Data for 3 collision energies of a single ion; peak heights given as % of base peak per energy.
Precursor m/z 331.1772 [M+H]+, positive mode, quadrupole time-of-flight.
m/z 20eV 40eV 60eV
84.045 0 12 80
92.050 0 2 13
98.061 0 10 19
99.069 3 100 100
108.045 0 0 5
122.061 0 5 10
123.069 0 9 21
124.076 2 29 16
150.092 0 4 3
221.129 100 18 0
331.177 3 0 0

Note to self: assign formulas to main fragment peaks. 221.129 C12H17N2O2+, 124.076 C7H10NO+, 98.061 C5H8NO+, 92.050 C6H6N+, 84.045 C4H6NO+. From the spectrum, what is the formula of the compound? C17H22N4O3. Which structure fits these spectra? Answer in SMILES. COc1cccc(CN2CCOC(C)C2c2nc(C3CC3)no2)n1.
